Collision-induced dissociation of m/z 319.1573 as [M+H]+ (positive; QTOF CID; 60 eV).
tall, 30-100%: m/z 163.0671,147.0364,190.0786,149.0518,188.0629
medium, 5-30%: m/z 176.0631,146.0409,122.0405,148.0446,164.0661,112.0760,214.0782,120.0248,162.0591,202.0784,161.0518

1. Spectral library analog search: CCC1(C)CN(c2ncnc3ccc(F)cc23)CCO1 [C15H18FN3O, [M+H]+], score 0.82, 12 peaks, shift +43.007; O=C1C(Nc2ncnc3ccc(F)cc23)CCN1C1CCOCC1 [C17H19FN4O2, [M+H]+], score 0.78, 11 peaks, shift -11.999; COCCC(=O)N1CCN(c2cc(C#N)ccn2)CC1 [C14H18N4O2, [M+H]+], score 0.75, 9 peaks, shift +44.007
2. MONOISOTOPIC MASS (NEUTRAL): 318.1492
3. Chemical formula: C16H19FN4O2
4. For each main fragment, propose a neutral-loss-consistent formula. 190.0786 C10H9FN3+; 188.0629 C10H7FN3+; 176.0631 C9H7FN3+; 149.0518 C8H6FN2+; 147.0364 C8H4FN2+
5. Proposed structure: OCC12COCCN1CCN(c1ncnc3ccc(F)cc13)C2
